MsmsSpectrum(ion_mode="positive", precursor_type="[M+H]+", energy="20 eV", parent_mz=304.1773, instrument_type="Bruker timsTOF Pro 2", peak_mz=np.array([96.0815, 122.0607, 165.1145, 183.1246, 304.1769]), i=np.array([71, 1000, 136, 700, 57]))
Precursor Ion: C15H22N5O2+
Formula: C15H21N5O2
Groups: amide; alcohol; piperidine
Smiles: Cc1cc(C)c(C(=O)N2CCCC(O)(Cn3ccnn3)C2)[nH]1
